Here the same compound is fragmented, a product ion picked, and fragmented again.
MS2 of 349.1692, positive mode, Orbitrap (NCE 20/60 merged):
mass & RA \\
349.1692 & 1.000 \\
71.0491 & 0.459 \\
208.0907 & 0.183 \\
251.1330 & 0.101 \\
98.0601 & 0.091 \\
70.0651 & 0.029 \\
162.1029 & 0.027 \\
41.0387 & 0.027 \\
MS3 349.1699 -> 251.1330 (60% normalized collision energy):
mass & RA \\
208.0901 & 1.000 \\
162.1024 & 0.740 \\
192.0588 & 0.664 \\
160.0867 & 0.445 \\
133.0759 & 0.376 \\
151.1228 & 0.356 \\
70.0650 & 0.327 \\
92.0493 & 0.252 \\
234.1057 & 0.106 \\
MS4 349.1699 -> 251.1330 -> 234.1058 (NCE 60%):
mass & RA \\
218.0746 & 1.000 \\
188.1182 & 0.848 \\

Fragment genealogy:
C17H25N4O2S+ -(C5H6O2)-> C12H19N4S+ -(H3N)-> C12H16N3S+
How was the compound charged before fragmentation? [M+H]+. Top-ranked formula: C17H24N4O2S. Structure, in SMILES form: CSc1nc(C2CC2)cc(N2CCN(C(=O)C3CCCO3)CC2)n1.
